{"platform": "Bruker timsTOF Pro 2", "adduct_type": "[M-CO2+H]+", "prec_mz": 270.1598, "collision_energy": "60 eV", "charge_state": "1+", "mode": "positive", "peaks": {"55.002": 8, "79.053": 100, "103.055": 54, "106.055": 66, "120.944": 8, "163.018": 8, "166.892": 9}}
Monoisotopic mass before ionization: 313.1426. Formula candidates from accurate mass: C17H19N3O3 (-0.9 ppm), C9H21ClFN7O2 (-1.8 ppm), C12H28ClN3S2 (+3.3 ppm), C14H20FN3O4 (-4.6 ppm), C10H24N3O6P (+6.6 ppm); 35 CHNOPSFCl formulas within 10 ppm. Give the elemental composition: C17H19N3O3. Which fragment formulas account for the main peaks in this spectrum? 103.055 C8H7+, 79.053 C6H7+. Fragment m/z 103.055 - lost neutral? C8H13N3O. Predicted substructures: carboxylic acid, amide, benzene ring, pyrimidine. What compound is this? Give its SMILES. c1(CC(NC(=O)c2cncnc2C(C)C)C(=O)O)ccccc1.
